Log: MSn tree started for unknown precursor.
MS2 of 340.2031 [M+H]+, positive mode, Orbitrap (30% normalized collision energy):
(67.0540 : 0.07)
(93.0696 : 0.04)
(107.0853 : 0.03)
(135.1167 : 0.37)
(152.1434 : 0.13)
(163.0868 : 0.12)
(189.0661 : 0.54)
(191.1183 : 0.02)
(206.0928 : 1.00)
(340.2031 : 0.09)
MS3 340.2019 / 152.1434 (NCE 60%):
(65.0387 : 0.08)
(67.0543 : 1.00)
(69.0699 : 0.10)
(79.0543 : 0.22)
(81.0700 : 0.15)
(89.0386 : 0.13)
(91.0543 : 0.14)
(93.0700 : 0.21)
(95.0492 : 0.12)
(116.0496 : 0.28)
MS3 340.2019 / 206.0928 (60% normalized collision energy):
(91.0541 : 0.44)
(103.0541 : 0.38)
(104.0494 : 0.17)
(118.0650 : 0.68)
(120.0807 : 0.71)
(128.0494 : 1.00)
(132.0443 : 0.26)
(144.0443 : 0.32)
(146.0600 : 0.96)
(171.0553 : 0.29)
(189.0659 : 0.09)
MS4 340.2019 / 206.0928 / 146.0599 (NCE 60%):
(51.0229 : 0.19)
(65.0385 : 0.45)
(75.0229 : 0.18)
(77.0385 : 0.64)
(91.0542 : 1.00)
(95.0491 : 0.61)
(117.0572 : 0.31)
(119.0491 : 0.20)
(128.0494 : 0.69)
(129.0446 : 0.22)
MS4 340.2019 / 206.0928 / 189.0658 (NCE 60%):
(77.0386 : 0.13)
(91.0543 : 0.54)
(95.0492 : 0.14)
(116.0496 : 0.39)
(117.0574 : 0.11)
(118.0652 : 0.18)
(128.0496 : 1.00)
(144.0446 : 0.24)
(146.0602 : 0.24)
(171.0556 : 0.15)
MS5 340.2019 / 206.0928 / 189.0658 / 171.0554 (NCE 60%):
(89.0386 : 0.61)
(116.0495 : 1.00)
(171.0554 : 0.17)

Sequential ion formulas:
C20H26N3O2+, minus C10H8N2O2 gives C10H18N+
C20H26N3O2+, minus C10H14 gives C10H12N3O2+, minus CH4N2O gives C9H8NO+
C20H26N3O2+, minus C10H14 gives C10H12N3O2+, minus H3N gives C10H9N2O2+, minus H2O gives C10H7N2O+
{"formula": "C20H25N3O2", "smiles": "O=C(Nc1ccc2c(c1)C(=O)NCC2)NC1CC2CC1C1CCCC21"}
